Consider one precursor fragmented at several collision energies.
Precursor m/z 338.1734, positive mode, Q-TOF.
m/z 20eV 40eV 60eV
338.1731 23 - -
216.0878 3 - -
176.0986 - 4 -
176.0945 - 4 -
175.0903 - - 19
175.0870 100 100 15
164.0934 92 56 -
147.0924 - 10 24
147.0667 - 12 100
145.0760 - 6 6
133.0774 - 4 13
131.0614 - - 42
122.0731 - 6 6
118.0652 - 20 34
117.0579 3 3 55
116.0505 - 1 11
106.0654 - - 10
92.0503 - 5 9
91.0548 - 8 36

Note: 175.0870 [C10H11N2O+] is the top peak at low CE, replaced by 147.0667 [C7H7N4+] once the energy is high.
Question: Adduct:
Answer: [M+H]+
Question: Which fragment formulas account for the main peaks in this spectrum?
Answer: 175.0870 C10H11N2O+, 164.0934 C7H10N5+, 147.0924 C9H11N2+, 147.0667 C7H7N4+, 133.0774 C8H9N2+, 131.0614 C8H7N2+, 118.0652 C8H8N+, 117.0579 C8H7N+
Question: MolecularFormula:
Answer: C17H19N7O
Question: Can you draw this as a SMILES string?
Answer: Cc1nc(NC2CC(=O)N(C)C2c2cccnc2)c2cnn(C)c2n1
